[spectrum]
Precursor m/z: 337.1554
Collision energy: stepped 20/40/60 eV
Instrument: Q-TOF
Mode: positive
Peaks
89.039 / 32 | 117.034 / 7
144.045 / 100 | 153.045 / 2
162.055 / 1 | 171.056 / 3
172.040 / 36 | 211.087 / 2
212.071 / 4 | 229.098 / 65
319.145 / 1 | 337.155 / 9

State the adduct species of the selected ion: [M+H]+. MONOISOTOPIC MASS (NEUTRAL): 336.1474. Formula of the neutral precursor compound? C20H20N2O3. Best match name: N-[2-(3-methylphenoxy)propyl]-1-oxo-1,2-dihydroisoquinoline-3-carboxamide. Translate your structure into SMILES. Cc1cccc(OC(C)CNC(=O)c2cc3ccccc3c(=O)[nH]2)c1.
